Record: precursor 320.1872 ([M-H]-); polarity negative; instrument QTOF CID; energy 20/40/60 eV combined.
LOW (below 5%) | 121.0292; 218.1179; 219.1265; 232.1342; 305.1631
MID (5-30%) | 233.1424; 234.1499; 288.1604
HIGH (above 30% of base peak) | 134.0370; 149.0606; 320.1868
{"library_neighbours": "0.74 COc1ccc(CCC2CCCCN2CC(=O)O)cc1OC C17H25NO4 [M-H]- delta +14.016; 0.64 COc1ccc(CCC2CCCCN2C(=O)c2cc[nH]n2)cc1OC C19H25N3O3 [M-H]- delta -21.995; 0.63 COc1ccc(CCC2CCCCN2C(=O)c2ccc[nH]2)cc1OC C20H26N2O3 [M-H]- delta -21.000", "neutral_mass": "321.1940", "candidate_formulas": "C18H27NO4 (+1.5 ppm), C11H24F5N5 (-2.2 ppm), C12H28N5O3P (+4.7 ppm); 17 CHNOPSFCl formulas within 10 ppm", "formula": "C18H27NO4", "fragments": "288.1604 C17H22NO3-; 149.0606 C9H9O2-; 134.0370 C8H6O2-", "neutral_losses": "CH4O (methanol) to 288.1604", "smiles": "COc1ccc(CCC2CCCCN2CCC(=O)O)cc1OC", "name": "3-{2-[2-(3,4-dimethoxyphenyl)ethyl]piperidin-1-yl}propanoic acid"}
